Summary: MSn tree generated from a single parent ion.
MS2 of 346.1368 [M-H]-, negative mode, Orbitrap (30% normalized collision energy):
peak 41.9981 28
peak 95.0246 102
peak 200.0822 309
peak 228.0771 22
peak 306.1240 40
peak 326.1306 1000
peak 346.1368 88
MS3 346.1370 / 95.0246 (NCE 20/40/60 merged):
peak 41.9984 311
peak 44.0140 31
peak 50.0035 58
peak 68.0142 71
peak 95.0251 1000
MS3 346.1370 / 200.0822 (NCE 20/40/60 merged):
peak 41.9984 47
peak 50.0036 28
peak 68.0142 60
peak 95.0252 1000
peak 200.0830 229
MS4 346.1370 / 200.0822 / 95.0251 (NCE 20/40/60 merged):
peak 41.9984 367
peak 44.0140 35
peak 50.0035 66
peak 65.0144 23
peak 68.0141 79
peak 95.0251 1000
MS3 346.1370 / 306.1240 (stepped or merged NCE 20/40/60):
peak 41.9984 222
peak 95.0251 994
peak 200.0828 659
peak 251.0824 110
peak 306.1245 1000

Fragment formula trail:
C18H18F2N3O2-, minus C14H15F2NO gives C4H3N2O-
C18H18F2N3O2-, minus C7H8F2O gives C11H10N3O-, minus C7H7N gives C4H3N2O-
C18H18F2N3O2-, minus F2H2 gives C18H16N3O2-
1. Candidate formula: C18H19F2N3O2
2. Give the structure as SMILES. O=C(Nc1cccc(Cn2cccnc2=O)c1)C1CCCC(F)(F)C1
